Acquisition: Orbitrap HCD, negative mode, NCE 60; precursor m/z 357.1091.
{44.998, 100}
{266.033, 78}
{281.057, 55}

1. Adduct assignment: [M+HCOO]-
2. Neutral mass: 312.1110
3. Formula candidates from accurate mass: C17H16N2O4 (-0.4 ppm), C11H22Cl2N4O2 (-3.5 ppm), C13H23F2O2PS (-5.0 ppm); 25 CHNOPSFCl formulas within 5 ppm
4. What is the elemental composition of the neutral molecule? C17H16N2O4
5. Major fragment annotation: 281.057 C15H9N2O4-
6. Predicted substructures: amide, methoxy, benzene ring
7. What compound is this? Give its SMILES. COc1ccc(-c2nc3ccc(NC(C)=O)cc3o2)cc1OC
